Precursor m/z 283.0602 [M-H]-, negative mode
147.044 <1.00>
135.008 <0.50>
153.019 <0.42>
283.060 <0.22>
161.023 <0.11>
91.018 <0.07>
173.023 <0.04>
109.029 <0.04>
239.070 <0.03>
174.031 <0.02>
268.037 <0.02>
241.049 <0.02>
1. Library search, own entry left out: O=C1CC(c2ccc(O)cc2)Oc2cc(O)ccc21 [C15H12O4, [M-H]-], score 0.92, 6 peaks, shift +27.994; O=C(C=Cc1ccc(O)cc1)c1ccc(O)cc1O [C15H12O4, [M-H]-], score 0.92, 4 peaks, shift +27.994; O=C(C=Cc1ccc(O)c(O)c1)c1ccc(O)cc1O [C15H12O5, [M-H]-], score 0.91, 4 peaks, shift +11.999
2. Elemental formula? C16H12O5
3. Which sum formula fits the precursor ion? C16H11O5-
4. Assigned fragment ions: 239.070 C15H11O3-; 173.023 C10H5O3-; 161.023 C9H5O3-; 147.044 C9H7O2-; 135.008 C7H3O3-; 109.029 C6H5O2-; 91.018 C6H3O-
5. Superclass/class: Homoisoflavonoids
6. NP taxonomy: Shikimates and Phenylpropanoids / Flavonoids / Aurones
7. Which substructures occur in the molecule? ketone, phenol, benzene ring
8. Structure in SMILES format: c1cc2c(cc1O)OCC(=Cc1ccc(O)c(O)c1)C2=O
9. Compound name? Sappanone a
10. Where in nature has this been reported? Biancaea sappan, Biancaea decapetala
11. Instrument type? Orbitrap ID-X
12. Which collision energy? NCE 30
